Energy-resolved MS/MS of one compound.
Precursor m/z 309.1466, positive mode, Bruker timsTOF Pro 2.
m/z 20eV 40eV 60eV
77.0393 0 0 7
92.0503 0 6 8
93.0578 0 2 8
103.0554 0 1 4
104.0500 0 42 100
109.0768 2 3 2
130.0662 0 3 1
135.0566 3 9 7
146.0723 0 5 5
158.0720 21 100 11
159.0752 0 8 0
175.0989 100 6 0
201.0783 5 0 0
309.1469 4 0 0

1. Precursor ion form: [M+H]+
2. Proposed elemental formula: C16H16N6O
3. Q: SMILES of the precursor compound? O=C(NCc1cccnc1)NCc1nc(-c2ccccc2)n[nH]1
